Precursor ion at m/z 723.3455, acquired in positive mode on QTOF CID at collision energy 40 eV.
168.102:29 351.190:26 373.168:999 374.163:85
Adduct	[2M+Na]+
Neutral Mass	350.1776
Formula	C17H26N4O2S
Smiles	O=C(CN1CCCCCCC1=O)Nc1ncc(C2CCNCC2)s1
Name	2-(2-oxoazocan-1-yl)-N-[5-(piperidin-4-yl)-1,3-thiazol-2-yl]acetamide
